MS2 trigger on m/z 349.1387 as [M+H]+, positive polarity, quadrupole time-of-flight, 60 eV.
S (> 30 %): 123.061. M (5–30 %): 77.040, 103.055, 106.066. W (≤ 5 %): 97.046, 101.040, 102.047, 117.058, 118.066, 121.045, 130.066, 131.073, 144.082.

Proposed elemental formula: C18H21FN2O2S
Elucidated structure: Cc1ccc(CS(=O)(=O)NCC2(c3ccccn3)CCC2)c(F)c1
Name: 1-(2-fluoro-4-methylphenyl)-N-{[1-(pyridin-2-yl)cyclobutyl]methyl}methanesulfonamide
